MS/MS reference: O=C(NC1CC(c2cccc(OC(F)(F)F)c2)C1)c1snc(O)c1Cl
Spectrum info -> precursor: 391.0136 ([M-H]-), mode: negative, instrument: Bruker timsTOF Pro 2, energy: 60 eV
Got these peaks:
TALL [30-100%] | 90.941 84.990
MEDIUM [5-30%] | 95.992 202.969 81.975 73.970 111.986 132.939 123.988
SHORT [0-5%] | 216.994 97.971 140.006 202.978 106.017 166.992
Ion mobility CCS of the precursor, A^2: 195.7
